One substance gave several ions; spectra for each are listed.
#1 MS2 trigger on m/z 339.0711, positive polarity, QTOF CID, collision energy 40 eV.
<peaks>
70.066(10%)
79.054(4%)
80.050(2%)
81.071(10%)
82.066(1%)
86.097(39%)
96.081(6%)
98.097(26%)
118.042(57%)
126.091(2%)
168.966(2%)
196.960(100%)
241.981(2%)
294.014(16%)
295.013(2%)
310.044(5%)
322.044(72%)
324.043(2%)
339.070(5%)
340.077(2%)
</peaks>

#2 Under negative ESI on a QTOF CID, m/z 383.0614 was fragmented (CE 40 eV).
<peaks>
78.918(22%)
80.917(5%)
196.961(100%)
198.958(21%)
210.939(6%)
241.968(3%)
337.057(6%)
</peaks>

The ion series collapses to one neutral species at 338.0638 from 339.0711 as [M+H]+, 338.0632 from 383.0614 as [M+HCOO]-.
Q: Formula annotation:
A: C15H19BrN2O2
Q: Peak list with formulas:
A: from the [M+H]+ precursor, 322.044 C15H17BrNO2+, 196.960 C8H6BrO+, 118.042 C8H6O+, 98.097 C6H12N+, 86.097 C5H12N+
Q: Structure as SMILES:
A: CC1(C)NCCC1NC(=O)C1COc2ccc(Br)cc21
Q: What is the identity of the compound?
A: 5-bromo-N-(2,2-dimethylpyrrolidin-3-yl)-2,3-dihydro-1-benzofuran-3-carboxamide
